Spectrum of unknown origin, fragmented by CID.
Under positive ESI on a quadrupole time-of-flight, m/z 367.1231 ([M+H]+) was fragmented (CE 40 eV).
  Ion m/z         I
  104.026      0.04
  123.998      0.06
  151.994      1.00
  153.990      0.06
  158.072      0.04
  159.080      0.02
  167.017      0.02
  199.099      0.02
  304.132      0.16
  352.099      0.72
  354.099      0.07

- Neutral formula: C19H18N4O2S
- DBE: 13
- Which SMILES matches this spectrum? CS(=O)c1ccc(C(=O)N2CCn3c(nnc3-c3ccccc3)C2)cc1
